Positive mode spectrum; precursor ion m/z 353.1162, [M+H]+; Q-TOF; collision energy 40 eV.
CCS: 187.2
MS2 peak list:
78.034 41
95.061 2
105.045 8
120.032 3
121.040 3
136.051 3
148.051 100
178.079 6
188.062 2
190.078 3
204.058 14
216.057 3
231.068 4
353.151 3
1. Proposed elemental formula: C17H13FN6O2
2. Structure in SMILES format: O=C(Cn1nc2ccccn2c1=O)Nc1ccc(-n2cccn2)c(F)c1
